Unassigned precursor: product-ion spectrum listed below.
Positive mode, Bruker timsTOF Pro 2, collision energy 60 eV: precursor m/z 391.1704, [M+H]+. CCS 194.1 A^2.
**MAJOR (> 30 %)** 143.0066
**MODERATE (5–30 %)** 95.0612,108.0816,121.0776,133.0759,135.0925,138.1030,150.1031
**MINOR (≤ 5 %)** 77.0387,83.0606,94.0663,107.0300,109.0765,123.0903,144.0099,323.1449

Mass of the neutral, [M+H]+ basis: 391.1704 - 1.0073 = 390.1631 Da
Of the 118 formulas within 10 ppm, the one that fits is C20H24ClFN4O (+2.2 ppm, RDBE 10).
Product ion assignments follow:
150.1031 C8H12N3+, loss of C12H13ClFNO
143.0066 C7H5ClF+, loss of C13H20N4O
138.1030 C7H12N3+, loss of C13H13ClFNO
133.0759 C8H9N2+, loss of C12H16ClFN2O
109.0765 C6H9N2+, loss of C14H16ClFN2O
107.0300 C7H4F+, loss of C13H21ClN4O
83.0606 C4H7N2+, loss of C16H18ClFN2O
Fragment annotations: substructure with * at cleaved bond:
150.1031 *C1CN(*)CC1c1cncn1C
143.0066 *Cc1cccc(Cl)c1F
109.0765 *CC(*)c1cncn1C
107.0300 *Cc1cccc(*)c1F
The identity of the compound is Cn1cncc1C1CN(Cc2cccc(Cl)c2F)CC1CNC(=O)C1CC1, formula C20H24ClFN4O.
